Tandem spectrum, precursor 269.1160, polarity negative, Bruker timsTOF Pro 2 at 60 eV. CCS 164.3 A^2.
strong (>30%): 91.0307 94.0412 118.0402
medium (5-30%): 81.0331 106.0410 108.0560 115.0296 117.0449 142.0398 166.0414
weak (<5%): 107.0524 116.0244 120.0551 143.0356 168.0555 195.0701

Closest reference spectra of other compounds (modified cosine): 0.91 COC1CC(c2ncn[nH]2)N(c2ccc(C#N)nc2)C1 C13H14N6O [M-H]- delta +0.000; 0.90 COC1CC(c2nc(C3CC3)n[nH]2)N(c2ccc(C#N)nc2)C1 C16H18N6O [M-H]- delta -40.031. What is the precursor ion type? [M-H]-. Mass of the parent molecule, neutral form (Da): 270.1229. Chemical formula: C13H14N6O. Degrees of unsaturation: 10. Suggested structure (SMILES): COC1CC(c2ncn[nH]2)N(c2cc(C#N)ccn2)C1.
